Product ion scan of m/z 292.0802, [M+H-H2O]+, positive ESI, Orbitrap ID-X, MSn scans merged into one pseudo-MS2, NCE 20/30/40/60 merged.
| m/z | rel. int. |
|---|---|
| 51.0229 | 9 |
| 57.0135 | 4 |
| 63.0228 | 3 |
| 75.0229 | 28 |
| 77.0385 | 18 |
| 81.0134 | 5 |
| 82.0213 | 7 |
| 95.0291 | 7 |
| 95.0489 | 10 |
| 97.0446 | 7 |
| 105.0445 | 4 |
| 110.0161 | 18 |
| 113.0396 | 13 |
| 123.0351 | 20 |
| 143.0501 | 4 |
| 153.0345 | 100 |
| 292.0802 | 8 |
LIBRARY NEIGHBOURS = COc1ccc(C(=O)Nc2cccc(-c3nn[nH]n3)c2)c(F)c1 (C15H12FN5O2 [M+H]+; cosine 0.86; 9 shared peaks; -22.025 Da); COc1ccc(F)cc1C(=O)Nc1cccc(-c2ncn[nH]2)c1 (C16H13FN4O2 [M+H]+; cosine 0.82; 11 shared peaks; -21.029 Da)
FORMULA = C15H16FNO3S
PRECURSOR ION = C15H15FNO2S+
GROUPS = amide, alcohol, methoxy, benzene ring, thiophene, aryl fluoride
SMILES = COc1ccc(C(=O)NCC(C)(O)c2cccs2)cc1F
